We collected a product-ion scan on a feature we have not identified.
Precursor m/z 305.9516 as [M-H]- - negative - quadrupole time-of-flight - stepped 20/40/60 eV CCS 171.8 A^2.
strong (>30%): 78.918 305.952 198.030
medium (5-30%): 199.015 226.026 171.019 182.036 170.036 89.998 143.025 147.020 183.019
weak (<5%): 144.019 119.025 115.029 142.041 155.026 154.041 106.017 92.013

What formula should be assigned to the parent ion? C11H5BrN3O3-. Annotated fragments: 226.026 C11H4N3O3-, 198.030 C10H4N3O2-, 182.036 C10H4N3O-, 147.020 C7H3N2O2-, 78.918 Br-. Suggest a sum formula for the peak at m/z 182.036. C10H4N3O-. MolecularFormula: C11H6BrN3O3. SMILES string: Oc1cncc(-c2nc(-c3ccc(Br)o3)no2)c1.
